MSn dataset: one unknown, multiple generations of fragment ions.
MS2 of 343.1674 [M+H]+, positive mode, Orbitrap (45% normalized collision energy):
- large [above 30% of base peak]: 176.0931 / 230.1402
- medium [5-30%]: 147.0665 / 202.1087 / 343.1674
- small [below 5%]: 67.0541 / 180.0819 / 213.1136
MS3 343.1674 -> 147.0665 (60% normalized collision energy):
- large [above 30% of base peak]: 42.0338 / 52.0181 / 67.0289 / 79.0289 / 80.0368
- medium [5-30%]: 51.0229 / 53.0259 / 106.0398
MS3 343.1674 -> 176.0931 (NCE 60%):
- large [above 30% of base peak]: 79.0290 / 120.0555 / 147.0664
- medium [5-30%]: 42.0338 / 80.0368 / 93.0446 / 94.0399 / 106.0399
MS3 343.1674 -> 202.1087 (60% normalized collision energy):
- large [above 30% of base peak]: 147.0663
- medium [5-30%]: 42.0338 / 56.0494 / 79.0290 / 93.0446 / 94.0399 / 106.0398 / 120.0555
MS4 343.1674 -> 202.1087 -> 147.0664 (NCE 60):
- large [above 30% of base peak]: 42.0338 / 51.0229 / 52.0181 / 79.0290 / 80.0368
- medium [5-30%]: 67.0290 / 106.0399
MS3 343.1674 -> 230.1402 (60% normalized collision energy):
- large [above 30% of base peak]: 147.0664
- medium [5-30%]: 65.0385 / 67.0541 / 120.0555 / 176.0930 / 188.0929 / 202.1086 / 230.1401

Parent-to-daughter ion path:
C17H20FN6O+ -(C10H13FN2O)-> C7H7N4+
C17H20FN6O+ -(C9H10FNO)-> C8H10N5+
C17H20FN6O+ -(C7H8FNO)-> C10H12N5+ -(C3H5N)-> C7H7N4+
C17H20FN6O+ -(C5H4FNO)-> C12H16N5+
1. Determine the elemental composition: C17H19FN6O
2. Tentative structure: Cn1ncc2c(N3CCC(COc4ccc(F)cn4)C3)nc(C)nc21
3. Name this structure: 2-[(1-{1,6-dimethyl-1H-pyrazolo[3,4-d]pyrimidin-4-yl}pyrrolidin-3-yl)methoxy]-5-fluoropyridine
